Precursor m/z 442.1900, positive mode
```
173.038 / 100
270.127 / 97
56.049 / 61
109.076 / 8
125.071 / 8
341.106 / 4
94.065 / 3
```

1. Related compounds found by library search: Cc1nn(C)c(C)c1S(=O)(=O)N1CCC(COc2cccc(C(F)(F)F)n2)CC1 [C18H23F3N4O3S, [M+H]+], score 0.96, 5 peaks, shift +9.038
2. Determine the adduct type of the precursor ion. [M+H]+
3. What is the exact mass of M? 441.1835
4. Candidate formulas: C20H29F2N5S2 (-1.2 ppm), C22H27N5O3S (-1.7 ppm), C22H33ClNO4P (-1.9 ppm); 78 CHNOPSFCl formulas within 5 ppm
5. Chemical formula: C22H27N5O3S
6. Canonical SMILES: Cc1nn(C)c(C)c1S(=O)(=O)N1CCC(COc2cc(-c3ccccc3)ncn2)CC1
7. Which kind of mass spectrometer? Orbitrap ID-X, MSn scans merged into one pseudo-MS2
8. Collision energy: merged NCE 15/20/30/40/60
